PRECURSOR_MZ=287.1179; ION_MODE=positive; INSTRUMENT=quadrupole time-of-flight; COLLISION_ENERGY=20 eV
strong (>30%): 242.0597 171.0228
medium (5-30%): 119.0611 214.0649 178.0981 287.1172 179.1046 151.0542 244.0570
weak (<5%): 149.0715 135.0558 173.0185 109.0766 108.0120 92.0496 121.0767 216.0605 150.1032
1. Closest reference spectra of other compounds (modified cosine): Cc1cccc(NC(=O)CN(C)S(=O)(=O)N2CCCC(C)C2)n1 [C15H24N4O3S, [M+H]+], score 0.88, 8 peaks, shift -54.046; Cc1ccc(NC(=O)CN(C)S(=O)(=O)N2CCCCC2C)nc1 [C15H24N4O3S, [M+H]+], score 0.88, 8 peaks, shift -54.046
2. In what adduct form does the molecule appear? [M+H]+
3. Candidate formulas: C11H15F5N2O (+0.6 ppm), C11H18N4O3S (+2.3 ppm), C16H15FN2O2 (-4.0 ppm); 32 CHNOPSFCl formulas within 10 ppm
4. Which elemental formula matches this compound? C11H18N4O3S
5. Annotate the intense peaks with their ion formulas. 242.0597 C9H12N3O3S+, 214.0649 C8H12N3O2S+, 178.0981 C9H12N3O+, 151.0542 C4H11N2O2S+, 119.0611 C7H7N2+
6. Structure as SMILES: Cc1ccc(NC(=O)CN(C)S(=O)(=O)N(C)C)nc1
